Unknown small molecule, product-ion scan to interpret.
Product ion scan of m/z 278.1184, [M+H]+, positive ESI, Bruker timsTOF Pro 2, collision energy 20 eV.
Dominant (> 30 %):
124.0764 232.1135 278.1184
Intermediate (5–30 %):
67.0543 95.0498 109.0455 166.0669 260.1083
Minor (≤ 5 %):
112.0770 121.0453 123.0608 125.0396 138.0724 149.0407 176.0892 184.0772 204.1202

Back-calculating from [M+H]+, 278.1184 - 1.0073 yields a neutral mass of 277.1111 Da.
Formula: C15H16FNO3, -1.1 ppm, RDBE 8 (one of 22 candidates at 10 ppm).
Subformula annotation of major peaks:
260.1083 C15H15FNO2+, loss of water (H2O)
232.1135 C14H15FNO+, loss of formic acid (or H2O + CO) (CH2O2)
184.0772 C9H11FNO2+, loss of C6H6O
166.0669 C9H9FNO+, loss of C6H8O2
109.0455 C7H6F+, loss of C8H11NO3; fluorobenzyl
67.0543 C5H7+, loss of C10H10FNO3
Structural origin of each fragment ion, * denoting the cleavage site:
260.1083 *C(=O)C(CNC(=O)C1CC12CC2)c1ccc(F)cc1
232.1135 *C(CNC(=O)C1CC12CC2)c1ccc(F)cc1
184.0772 *NCC(C(=O)O)c1ccc(F)cc1
109.0455 *C(*)c1ccc(F)cc1
The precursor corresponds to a C15H16FNO3 species with structure O=C(O)C(CNC(=O)C1CC12CC2)c1ccc(F)cc1.
